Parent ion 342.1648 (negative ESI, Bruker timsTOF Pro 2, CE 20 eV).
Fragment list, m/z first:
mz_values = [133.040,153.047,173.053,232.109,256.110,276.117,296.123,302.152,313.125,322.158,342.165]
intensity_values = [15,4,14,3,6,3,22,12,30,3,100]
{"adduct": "[M-H]-", "neutral_mass": "343.1707", "precursor_ion": "C16H22F2N3O3-", "fragments": "322.158 C16H21FN3O3-, 313.125 C14H17F2N3O3-, 302.152 C16H20N3O3-, 296.123 C14H16F2N3O2-, 232.109 C12H14N3O2-, 173.053 C7H7F2N2O-, 153.047 C7H6FN2O-, 133.040 C7H5N2O-", "neutral_losses": "FH (hydrogen fluoride) to 322.158; C2H6O (ethanol) to 296.123", "formula": "C16H23F2N3O3", "rdbe": "6", "groups": "amide, pyridine, piperidine", "smiles": "CCON1CCC(CC(=O)Nc2cccc(OCC(F)F)n2)CC1"}
